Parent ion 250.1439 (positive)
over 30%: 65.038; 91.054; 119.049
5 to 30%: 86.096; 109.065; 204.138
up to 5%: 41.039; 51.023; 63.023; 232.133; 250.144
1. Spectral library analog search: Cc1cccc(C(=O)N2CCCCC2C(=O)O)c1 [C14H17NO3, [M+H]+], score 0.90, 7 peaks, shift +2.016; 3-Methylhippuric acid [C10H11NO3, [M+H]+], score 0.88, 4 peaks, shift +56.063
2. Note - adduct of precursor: [M+H]+
3. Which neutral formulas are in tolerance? C14H19NO3 (+0.5 ppm), C12H21F2NS (+1.4 ppm), C7H19N7OS (-2.2 ppm), C11H20FNO4 (-4.1 ppm); 6 CHNOPSFCl formulas within 5 ppm
4. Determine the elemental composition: C14H19NO3
5. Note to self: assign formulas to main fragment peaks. 204.138 C13H18NO+; 119.049 C8H7O+; 91.054 C7H7+; 86.096 C5H12N+; 65.038 C5H5+
6. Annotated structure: Cc1cccc(C(=O)NC(CC(C)C)C(=O)O)c1
7. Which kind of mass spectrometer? Orbitrap ID-X, MSn scans merged into one pseudo-MS2
8. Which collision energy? NCE 15/20/40/60 merged
